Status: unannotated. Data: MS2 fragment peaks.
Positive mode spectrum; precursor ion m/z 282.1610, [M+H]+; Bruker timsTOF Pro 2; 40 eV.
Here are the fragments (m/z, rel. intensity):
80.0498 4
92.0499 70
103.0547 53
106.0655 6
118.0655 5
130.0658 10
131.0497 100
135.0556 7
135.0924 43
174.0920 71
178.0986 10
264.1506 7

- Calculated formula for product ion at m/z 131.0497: C9H7O+
- So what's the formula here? C17H19N3O
- rdbe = 10
- List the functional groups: lactam, tertiary amine, benzene ring, pyridine
- SMILES: O=C1CC(c2ccccc2)N(Cc2ccccn2)CCN1
